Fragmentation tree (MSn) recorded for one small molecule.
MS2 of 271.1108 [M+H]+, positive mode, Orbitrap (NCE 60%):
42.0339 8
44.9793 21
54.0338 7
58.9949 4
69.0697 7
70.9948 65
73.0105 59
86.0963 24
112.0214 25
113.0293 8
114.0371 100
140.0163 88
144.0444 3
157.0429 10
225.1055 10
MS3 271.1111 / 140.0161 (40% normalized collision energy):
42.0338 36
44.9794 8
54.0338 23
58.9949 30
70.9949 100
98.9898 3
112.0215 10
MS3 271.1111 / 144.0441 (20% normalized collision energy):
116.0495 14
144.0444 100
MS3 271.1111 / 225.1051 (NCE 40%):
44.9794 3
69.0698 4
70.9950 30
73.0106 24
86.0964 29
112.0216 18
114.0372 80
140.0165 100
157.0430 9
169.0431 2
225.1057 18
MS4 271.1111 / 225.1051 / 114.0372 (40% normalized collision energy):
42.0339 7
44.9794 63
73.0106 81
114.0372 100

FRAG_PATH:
C12H19N2O3S+, minus C6H13NO2 gives C6H6NOS+
C12H19N2O3S+, minus CH2O2 gives C11H17N2OS+, minus C6H9NO gives C5H8NS+
Give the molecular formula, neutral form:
C12H18N2O3S
Putative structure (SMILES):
CCC(C)C(NC(=O)c1sc(C)nc1C)C(=O)O
